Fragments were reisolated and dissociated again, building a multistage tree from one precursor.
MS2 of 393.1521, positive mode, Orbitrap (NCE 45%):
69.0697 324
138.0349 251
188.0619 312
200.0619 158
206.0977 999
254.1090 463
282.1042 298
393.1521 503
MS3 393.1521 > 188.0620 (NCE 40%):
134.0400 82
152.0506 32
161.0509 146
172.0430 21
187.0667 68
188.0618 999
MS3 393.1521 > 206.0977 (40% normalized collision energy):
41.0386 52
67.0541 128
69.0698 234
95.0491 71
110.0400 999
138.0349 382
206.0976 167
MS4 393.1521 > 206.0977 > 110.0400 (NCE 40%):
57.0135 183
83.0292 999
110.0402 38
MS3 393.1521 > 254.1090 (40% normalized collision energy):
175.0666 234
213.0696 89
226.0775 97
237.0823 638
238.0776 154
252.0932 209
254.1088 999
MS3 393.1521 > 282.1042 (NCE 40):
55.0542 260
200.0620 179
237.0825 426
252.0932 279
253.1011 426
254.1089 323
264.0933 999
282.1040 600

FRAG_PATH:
C22H19F2N4O+ -(C12H12FNO)-> C10H7FN3+
C22H19F2N4O+ -(C10H6FN3)-> C12H13FNO+ -(C6H8O)-> C6H5FN+
C22H19F2N4O+ -(C7H6FNO)-> C15H13FN3+
C22H19F2N4O+ -(C6H6FN)-> C16H13FN3O+
How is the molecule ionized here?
[M+H]+
So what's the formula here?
C22H18F2N4O
Which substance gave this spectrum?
1-(3-cyano-6-fluoroquinolin-4-yl)-N-(4-fluorophenyl)piperidine-4-carboxamide
Assigned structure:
C1(C(=O)Nc2ccc(F)cc2)CCN(c2c(C#N)cnc3ccc(F)cc23)CC1
